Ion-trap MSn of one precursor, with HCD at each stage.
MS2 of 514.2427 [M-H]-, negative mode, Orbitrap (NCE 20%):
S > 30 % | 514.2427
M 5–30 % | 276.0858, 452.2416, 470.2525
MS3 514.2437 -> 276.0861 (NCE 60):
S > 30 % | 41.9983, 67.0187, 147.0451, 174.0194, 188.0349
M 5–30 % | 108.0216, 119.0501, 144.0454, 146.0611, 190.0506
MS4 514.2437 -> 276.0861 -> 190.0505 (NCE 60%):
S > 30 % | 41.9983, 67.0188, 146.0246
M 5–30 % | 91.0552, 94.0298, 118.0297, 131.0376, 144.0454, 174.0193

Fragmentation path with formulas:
C28H36NO8- -(C14H22O3)-> C14H14NO5- -(C4H6O2)-> C10H8NO3-
{"formula": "C28H37NO8", "class": "Carboxylic acids and derivatives / Amino acids, peptides, and analogues", "smiles": "CC(C)=CCCC(C)=CCCC1(C)Oc2c(c(O)cc3c2CN(C(CCC(=O)O)C(=O)O)C3=O)CC1O"}
